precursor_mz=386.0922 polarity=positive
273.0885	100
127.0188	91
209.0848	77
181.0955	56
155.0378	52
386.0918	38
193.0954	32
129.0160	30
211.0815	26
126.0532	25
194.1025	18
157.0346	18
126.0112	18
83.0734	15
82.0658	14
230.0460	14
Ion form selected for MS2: [M+H]+. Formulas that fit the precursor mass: C14H19ClF3N3O2S (+2.8 ppm), C9H19F3N3O8P (-3.3 ppm), C13H21ClFN3O5S (-6.6 ppm), C14H19N5O4S2 (-7.6 ppm); 156 CHNOPSFCl formulas within 10 ppm. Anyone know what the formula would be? C14H19ClF3N3O2S. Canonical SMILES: CS(=O)(=O)N(CC(F)(F)F)C1CCN(Cc2ncccc2Cl)CC1. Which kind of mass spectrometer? Bruker timsTOF Pro 2. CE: 40 eV. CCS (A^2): 181.3.
